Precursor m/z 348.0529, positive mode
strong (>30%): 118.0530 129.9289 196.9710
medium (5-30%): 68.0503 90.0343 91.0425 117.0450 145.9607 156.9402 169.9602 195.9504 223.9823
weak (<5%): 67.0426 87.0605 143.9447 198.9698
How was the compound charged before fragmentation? [M+H]+. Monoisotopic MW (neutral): 347.0445. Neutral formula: C13H16BrF2N3O. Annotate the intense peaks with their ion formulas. 196.9710 C7H6BrN2+, 118.0530 C7H6N2+, 117.0450 C7H5N2+. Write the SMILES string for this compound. CC(F)(F)C(C)(C)NC(=O)c1nc(C2CC2)ncc1Br. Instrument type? Bruker timsTOF Pro 2. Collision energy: 60 eV.
